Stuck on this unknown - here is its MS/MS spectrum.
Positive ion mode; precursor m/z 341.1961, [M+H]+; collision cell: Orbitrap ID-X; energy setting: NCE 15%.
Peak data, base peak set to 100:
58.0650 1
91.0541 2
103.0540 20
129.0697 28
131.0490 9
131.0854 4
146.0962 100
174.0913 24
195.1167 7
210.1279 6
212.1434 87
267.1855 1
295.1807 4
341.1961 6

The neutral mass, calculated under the [M+H]+ assumption, is 341.1961 - 1.0073 = 340.1888 Da.
There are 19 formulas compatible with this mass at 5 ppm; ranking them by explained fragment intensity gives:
C19H24N4O2 -3.2 ppm, 100%
C12H21FN10O +1.3 ppm, 98%
C9H22F2N10O2 -2.1 ppm, 89%
C15H20N10 +4.7 ppm, 87%
C17H23F3N4 +3.9 ppm, 82%
Result: C19H24N4O2 (-3.2 ppm, RDBE 10). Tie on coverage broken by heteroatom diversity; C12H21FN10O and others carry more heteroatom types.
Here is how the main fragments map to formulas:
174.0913 C11H12NO+, loss of C8H13N3O
146.0962 C10H12N+, loss of C9H13N3O2
131.0490 C9H7O+, loss of C10H18N4O
103.0540 C8H7+, loss of C11H18N4O2
Matched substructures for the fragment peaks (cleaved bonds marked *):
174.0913 *C(C(=O)NC1CC1)c1ccccc1
In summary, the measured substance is O=C(NC1CC1)C(c1ccccc1)n1cc(C2(O)CCCCC2)nn1, of composition C19H24N4O2.
